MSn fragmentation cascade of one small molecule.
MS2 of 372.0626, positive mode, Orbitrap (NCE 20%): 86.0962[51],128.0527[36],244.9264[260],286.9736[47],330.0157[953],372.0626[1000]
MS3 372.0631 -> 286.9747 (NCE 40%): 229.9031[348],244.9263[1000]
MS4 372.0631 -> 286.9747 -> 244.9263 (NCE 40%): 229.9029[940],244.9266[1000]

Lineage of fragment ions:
C16H23BrNO2S+ -(C5H11N)-> C11H12BrO2S+ -(C3H6)-> C8H6BrO2S+
1. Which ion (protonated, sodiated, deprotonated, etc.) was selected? [M+H]+
2. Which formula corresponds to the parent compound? C16H22BrNO2S
3. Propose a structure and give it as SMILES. COc1cc(C(=S)N2CCCCC2)cc(Br)c1OC(C)C
